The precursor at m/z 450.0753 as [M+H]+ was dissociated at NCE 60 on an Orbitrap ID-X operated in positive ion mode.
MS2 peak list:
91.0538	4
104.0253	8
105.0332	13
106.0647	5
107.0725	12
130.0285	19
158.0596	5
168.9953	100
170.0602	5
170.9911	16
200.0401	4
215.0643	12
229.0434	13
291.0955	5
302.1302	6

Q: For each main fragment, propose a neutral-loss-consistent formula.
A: 229.0434 C12H9N2OS+, 170.9911 C7H4FO2S+, 168.9953 C7H5O3S+
Q: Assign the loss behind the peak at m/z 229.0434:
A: C8H9F2NO2S
Q: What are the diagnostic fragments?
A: 105.0332 = benzoyl
Q: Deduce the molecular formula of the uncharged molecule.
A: C20H17F2N3O3S2
Q: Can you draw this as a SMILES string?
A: Cc1ccc(-n2nc3c(c2NC(=O)c2ccccc2S(=O)(=O)C(F)F)CSC3)cc1
